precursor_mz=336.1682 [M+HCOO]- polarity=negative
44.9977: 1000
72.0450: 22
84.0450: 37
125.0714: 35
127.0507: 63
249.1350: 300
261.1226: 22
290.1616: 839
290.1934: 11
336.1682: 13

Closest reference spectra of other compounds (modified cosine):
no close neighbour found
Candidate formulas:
C14H21N5O2 (+1.6 ppm), C12H26N3O3P (-4.1 ppm), C9H22ClN9 (+4.6 ppm), C13H26ClN3O2 (-4.7 ppm); 6 CHNOPSFCl formulas within 5 ppm
Empirical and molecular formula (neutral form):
C14H21N5O2
State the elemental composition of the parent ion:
C15H22N5O4-
Neutral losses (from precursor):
CH2O2 (formic acid from the adduct) to 290.1616
Calc. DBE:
7
Top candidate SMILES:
CCc1onc(C)c1NC(=O)NCc1c(C)nn(C)c1C
Which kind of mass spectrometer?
Orbitrap ID-X
Collision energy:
NCE 15
